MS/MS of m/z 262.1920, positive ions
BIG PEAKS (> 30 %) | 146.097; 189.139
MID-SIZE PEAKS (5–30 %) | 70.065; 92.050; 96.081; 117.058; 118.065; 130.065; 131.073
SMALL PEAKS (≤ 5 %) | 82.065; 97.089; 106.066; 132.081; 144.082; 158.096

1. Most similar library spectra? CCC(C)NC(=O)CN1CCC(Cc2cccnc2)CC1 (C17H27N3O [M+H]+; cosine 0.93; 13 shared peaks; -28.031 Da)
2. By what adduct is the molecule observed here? [M+H]+
3. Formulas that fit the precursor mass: C12H24FN3O2 (-2.0 ppm), C15H23N3O (+2.3 ppm), C13H28NO2P (-4.0 ppm), C14H28ClNO (-4.7 ppm), C8H20FN9 (+8.2 ppm)
4. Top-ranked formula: C15H23N3O
5. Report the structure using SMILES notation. CN(C)C(=O)CN1CCC(Cc2cccnc2)CC1
6. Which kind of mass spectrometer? Bruker timsTOF Pro 2
7. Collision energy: 40 eV
8. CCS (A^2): 168.3
